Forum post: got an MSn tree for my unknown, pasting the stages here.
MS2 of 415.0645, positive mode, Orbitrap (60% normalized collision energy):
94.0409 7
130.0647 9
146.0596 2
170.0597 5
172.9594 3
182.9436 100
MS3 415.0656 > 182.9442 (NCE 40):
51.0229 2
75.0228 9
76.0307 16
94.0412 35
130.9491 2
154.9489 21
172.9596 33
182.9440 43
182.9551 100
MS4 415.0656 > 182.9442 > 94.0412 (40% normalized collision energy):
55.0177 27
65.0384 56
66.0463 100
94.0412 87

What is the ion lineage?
C20H20BrN2O3+ -(C13H16N2O2)-> C7H4BrO+
Adduct: [M+H]+
Formula: C20H19BrN2O3
Class: Benzenoids > Benzene and substituted derivatives
Smiles: CCOC(=O)C(Cc1c[nH]c2ccccc12)NC(=O)c1ccccc1Br
